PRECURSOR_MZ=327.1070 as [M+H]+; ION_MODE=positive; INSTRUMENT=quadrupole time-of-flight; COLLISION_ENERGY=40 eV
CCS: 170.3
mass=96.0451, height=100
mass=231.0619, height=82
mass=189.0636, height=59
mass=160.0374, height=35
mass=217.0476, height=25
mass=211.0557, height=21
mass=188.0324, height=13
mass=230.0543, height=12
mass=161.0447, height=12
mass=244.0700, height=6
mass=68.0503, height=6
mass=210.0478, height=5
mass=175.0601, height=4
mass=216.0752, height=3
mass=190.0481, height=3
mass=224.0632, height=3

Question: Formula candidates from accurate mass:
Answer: C13H20F2O5S (-0.7 ppm), C14H13F3N4O2 (+2.0 ppm), C10H19ClF4N2O3 (-7.1 ppm), C13H23FO4S2 (-7.5 ppm); 68 CHNOPSFCl formulas within 10 ppm
Question: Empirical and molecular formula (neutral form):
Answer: C14H13F3N4O2
Question: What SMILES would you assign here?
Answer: n1c(C)cc(C(F)(F)F)c2c(=O)n(Cc3cc(C)no3)n(C)c12
